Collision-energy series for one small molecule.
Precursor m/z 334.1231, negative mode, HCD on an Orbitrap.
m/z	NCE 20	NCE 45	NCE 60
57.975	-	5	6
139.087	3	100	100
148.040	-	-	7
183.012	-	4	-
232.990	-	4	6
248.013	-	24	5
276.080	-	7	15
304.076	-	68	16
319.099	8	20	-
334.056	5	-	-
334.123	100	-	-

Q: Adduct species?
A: [M-H]-
Q: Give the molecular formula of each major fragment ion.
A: 319.099 C15H17N3O3S-, 304.076 C14H14N3O3S-, 276.080 C13H14N3O2S-, 248.013 C10H6N3O3S-
Q: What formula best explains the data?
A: C16H21N3O3S
Q: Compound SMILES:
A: CCC(CC)C(=O)Nc1nnc(-c2ccc(OC)c(OC)c2)s1
